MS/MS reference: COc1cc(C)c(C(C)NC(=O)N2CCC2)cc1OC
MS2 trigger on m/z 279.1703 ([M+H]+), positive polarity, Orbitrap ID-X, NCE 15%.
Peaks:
Abundant (>30%):
127.0864 179.1068
Less abundant (5-30%):
84.0441
